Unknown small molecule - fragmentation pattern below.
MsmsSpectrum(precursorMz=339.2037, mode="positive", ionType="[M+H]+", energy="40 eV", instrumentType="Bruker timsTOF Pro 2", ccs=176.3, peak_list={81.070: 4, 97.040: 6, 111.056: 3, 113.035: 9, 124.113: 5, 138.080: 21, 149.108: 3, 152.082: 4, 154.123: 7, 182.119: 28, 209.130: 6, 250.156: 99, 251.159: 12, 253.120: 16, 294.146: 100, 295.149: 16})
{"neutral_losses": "C2H7N (dimethylamine or ethylamine) to 294.146", "formula": "C16H26N4O4", "rdbe": "6", "smiles": "Cc1nn(CC(=O)N2CC3(CCCC3)OCC2CN(C)C)c(=O)o1"}
